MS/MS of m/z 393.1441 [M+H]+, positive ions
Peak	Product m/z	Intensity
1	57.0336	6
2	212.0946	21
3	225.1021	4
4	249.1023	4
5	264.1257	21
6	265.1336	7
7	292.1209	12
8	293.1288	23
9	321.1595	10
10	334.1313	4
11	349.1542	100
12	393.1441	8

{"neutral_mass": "392.1372", "candidate_formulas": "C15H30Cl2O7 (-0.1 ppm), C10H20F4N8O2S (+0.6 ppm), C25H25ClS (+0.7 ppm), C22H20N2O5 (-1.0 ppm), C15H25F5N2S2 (-2.8 ppm); 71 CHNOPSFCl formulas within 5 ppm", "formula": "C22H20N2O5", "precursor_ion": "C22H21N2O5+", "fragments": "349.1542 C21H21N2O3+, 321.1595 C20H21N2O2+, 293.1288 C18H17N2O2+, 292.1209 C18H16N2O2+, 265.1336 C17H17N2O+, 264.1257 C17H16N2O+, 249.1023 C16H13N2O+, 57.0336 C3H5O+", "neutral_losses": "CO2 (carbon dioxide) to 349.1542", "smiles": "CCc1c2c(nc3ccc(O)cc13)-c1cc3c(c(=O)n1C2)COC(=O)C3(O)CC", "name": "7-Ethyl-10-hydroxycamptothecin", "instrument": "Orbitrap ID-X", "collision_energy": "45% (normalized)"}
